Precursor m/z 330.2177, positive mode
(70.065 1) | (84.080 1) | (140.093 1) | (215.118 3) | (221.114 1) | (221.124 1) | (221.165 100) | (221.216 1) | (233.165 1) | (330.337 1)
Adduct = [M+H]+
Formula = C19H27N3O2
Precursor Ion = C19H28N3O2+
Smiles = C1(=O)C(N2CCC(COc3ccnc(C)c3)CC2)CCN1C1CC1
Instrument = Orbitrap ID-X
Collision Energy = NCE 30%
